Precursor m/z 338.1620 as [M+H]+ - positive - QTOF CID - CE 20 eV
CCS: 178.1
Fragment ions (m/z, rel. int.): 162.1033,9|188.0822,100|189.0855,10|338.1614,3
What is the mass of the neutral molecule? 337.1539
Which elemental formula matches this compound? C18H19N5O2
Main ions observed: 188.0822 C10H10N3O+, 162.1033 C9H12N3+
Note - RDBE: 12
Give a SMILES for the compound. NC(=O)C(NC(=O)NCCc1cn2ccccc2n1)c1ccccc1
